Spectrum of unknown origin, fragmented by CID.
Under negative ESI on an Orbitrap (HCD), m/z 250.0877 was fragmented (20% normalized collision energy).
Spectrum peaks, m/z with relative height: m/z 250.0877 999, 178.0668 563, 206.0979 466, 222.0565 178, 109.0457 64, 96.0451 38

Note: [M-H]- assumed; M = 250.0877 + 1.0073 = 251.0950 Da.
Searched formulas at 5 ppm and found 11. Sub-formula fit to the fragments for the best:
C7H15FN5O2P +0.9 ppm, 51%
C6H11F2N7O2 +3.0 ppm, 51%
C13H14FNO3 -3.2 ppm, 100%
Top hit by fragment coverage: C13H14FNO3 [-3.2 ppm, RDBE 7]
Fragment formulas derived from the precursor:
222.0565 C11H9FNO3-, loss of ethylene (C2H4)
206.0979 C12H13FNO-, loss of carbon dioxide (CO2)
109.0457 C7H6F-, loss of C6H7NO3
96.0451 C5H6NO-, loss of C8H7FO2
Fragmentation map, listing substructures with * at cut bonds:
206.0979 *C1(NC(=O)c2cc(C)cc(F)c2)CCC1
109.0457 *c1cc(C)cc(F)c1
In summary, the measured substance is Cc1cc(F)cc(C(=O)NC2(C(=O)O)CCC2)c1, of composition C13H14FNO3.
Be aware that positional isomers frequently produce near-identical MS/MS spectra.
